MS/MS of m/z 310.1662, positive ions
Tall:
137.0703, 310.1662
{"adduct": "[M+H]+", "formula": "C17H19N5O", "precursor_ion": "C17H20N5O+", "smiles": "Cc1nn(C)c(C)c1C(=O)N1CC(n2cnc3ccccc32)C1", "instrument": "Orbitrap ID-X", "collision_energy": "NCE 20"}
